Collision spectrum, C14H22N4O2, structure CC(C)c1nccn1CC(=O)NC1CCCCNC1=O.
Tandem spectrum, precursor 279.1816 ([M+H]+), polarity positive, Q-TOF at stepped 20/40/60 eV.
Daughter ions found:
Ion m/z;Height;Ion
69.0449;3;C3H5N2+
81.0450;4;C4H5N2+
82.0652;3;C5H8N+
84.0809;19;C5H10N+
95.0612;7;C5H7N2+
96.0685;7;C5H8N2+
107.0610;4;C6H7N2+
108.0681;5;C6H8N2+
109.0764;6;C6H9N2+
111.0923;28;C6H11N2+
123.0921;6;C7H11N2+
126.0666;3;C5H8N3O+
151.0872;23;C8H11N2O+
168.1138;60;C8H14N3O+
169.1066;13;
279.1820;100;C14H23N4O2+
